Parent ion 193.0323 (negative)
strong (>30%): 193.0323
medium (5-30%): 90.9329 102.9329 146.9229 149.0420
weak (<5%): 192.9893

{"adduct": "[M-H]-", "candidate_formulas": "C5H11ClN4S (+1.5 ppm), C7H8F2O4 (+2.6 ppm), C10H10O2S (-3.0 ppm); 4 CHNOPSFCl formulas within 5 ppm", "formula": "C10H10O2S", "name": "6-methyl-2,3-dihydro-1-benzothiophene-2-carboxylic acid", "smiles": "Cc1ccc2c(c1)SC(C(=O)O)C2", "instrument": "Orbitrap ID-X", "collision_energy": "NCE 15%"}
